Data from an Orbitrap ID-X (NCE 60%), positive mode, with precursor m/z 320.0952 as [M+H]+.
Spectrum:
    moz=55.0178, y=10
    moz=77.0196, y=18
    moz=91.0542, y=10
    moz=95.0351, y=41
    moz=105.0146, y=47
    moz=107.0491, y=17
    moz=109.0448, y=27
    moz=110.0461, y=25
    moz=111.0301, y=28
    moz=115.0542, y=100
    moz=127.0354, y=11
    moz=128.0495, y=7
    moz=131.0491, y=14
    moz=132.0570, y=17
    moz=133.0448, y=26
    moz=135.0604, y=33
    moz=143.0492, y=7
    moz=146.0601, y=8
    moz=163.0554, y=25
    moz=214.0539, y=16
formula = C14H11F2N5O2
groups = benzene ring
smiles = FC(F)C1Oc2ccccc2CC1c1nc(-c2ncn[nH]2)no1
